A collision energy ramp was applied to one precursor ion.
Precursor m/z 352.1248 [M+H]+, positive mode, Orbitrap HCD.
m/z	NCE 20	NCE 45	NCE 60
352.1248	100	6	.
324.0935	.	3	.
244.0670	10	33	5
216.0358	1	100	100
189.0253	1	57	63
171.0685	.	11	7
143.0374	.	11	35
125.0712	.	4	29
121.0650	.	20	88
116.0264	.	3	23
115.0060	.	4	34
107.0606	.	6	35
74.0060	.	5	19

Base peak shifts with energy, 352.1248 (C17H23ClN3OS+) first, then 216.0358 (C8H11ClN3S+) at the top of the ramp.
Question: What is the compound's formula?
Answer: C17H22ClN3OS
Question: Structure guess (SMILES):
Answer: CCN(CC)c1nc(SC)nc(Cl)c1Cc1ccc(OC)cc1
